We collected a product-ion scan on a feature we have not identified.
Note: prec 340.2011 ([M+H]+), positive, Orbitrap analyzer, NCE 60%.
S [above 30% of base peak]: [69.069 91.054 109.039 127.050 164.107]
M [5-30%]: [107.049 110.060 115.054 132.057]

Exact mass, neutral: 339.1947. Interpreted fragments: 164.107 C10H14NO+, 115.054 C9H7+, 109.039 C5H5N2O+, 91.054 C7H7+, 69.069 C5H9+. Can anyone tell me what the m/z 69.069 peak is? C5H9+. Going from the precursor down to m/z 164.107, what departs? C10H12N2O. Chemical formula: C20H25N3O2. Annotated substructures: amide; methoxy; benzene ring; pyrazole. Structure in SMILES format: COc1ccc(C2(NC(=O)c3cc(C)n(C(C)C4CC4)n3)CC2)cc1.
